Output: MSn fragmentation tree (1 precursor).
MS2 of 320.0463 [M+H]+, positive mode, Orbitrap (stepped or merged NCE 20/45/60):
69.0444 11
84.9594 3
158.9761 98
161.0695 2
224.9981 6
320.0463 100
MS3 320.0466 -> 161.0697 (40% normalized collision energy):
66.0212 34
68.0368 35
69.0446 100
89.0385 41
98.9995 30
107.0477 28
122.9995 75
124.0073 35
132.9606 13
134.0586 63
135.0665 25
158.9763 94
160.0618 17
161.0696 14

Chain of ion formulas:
C14H12Cl2N5+ -(C7H5Cl2)-> C7H7N5+
Q: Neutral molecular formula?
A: C14H11Cl2N5
Q: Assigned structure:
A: Clc1ccc(CNc2cc(-n3ccnc3)ncn2)c(Cl)c1
